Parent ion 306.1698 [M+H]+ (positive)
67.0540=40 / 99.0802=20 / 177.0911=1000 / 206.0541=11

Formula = C17H23NO4
Smiles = CC(C)(C(=O)NC1CCOCC1)c1ccc2c(c1)OCCO2
Instrument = Orbitrap ID-X
Collision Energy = NCE 30
